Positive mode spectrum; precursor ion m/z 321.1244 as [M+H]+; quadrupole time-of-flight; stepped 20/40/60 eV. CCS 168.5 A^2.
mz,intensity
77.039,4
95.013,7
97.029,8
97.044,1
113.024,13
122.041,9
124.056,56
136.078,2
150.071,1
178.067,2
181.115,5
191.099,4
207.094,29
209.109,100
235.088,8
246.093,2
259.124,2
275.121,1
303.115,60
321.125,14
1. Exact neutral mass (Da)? 320.1172
2. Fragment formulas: 303.115 C16H16FN2O3+; 209.109 C11H14FN2O+; 124.056 C7H7FN+
3. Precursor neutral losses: H2O (water) to 303.115
4. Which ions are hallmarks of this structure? 77.039 = phenyl
5. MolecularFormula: C16H17FN2O4
6. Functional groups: carboxylic acid, amide, lactam, benzene ring, aryl fluoride
7. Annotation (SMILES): CN(C(=O)C1(C(=O)O)CC1)C1CCN(c2ccccc2F)C1=O
